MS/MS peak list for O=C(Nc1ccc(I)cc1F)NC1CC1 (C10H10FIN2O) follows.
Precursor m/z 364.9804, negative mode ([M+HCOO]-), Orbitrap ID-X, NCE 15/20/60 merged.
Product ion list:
strong (>30%): 126.905 318.974 235.938
medium (5-30%): 44.998
